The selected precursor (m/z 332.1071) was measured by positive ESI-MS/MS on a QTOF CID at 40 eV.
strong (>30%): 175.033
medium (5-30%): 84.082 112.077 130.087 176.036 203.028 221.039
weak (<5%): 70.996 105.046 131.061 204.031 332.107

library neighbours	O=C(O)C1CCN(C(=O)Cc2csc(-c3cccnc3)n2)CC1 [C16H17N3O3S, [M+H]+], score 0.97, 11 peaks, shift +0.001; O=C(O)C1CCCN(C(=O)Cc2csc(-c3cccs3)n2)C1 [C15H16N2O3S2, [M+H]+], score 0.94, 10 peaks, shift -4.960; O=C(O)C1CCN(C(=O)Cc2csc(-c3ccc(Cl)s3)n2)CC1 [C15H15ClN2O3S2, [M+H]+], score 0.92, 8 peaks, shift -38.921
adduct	[M+H]+
formula	C16H17N3O3S
precursor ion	C16H18N3O3S+
fragments	221.039 C10H9N2O2S+, 203.028 C10H7N2OS+, 175.033 C9H7N2S+, 130.087 C6H12NO2+, 112.077 C6H10NO+, 84.082 C5H10N+
smiles	CC1(C(=O)O)CCN(C(=O)Cc2csc(-c3cccnc3)n2)C1
